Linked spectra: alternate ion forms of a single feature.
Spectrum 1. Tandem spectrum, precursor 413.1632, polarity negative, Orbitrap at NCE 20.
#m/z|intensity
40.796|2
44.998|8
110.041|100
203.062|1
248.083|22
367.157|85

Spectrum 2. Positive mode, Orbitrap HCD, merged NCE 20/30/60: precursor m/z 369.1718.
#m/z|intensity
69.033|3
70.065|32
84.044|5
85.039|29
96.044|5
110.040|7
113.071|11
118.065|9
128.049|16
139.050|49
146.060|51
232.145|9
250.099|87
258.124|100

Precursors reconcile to 368.1650 from 413.1632 as [M+HCOO]-, 368.1645 from 369.1718 as [M+H]+.
- Deduce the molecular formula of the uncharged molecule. C20H21FN4O2
- Fragment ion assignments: from the [M+HCOO]- precursor, 367.157 C20H20FN4O2-, 110.041 C6H5FN-
- Annotated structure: O=C(Nc1ccc(F)cc1)NC1CCN(C(=O)N2CCc3ccccc32)C1
